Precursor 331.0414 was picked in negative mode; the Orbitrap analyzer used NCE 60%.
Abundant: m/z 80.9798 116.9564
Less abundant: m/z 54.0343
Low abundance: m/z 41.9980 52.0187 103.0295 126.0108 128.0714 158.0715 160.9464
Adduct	[M-H]-
Candidate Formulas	C11H3F3N10 (-2.3 ppm), C14H15Cl2FN2O2 (-2.4 ppm), C15H13ClN4OS (-3.6 ppm); 50 CHNOPSFCl formulas within 5 ppm
Formula	C15H13ClN4OS
Precursor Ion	C15H12ClN4OS-
Fragments	158.0715 C9H8N3-; 116.9564 C4H2ClS-; 80.9798 C4HS-
Groups	amide, pyridine, thiophene, pyrazole, aryl chloride
Smiles	Cn1nc(-c2ccncc2)cc1CNC(=O)c1ccc(Cl)s1
